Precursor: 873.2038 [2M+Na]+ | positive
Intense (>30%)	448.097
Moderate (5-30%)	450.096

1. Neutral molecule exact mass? 425.1079
2. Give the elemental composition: C18H23N3O5S2
3. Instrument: Bruker timsTOF Pro 2
4. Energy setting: 40 eV
5. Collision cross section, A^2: 278.8
